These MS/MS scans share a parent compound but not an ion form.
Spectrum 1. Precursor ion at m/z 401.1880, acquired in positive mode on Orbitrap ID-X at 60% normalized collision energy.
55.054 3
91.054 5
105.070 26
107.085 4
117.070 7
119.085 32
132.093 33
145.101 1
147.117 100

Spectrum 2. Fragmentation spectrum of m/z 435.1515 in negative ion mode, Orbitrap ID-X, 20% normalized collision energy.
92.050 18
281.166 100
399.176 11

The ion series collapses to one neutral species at 400.1807 from 401.1880 as [M+H]+, 400.1821 from 435.1515 as [M+Cl]-.
Question: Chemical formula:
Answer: C22H28N2O3S
Question: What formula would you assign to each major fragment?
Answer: from the [M+H]+ precursor, 147.117 C11H15+, 132.093 C10H12+, 119.085 C9H11+, 117.070 C9H9+, 91.054 C7H7+
Question: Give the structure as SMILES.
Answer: CC(C)(C)c1ccc(CN(C(=O)Nc2ccccc2)C2CCS(=O)(=O)C2)cc1
Question: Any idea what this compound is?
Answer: 1-(4-tert-butylbenzyl)-1-(1,1-dioxidotetrahydrothiophen-3-yl)-3-phenylurea
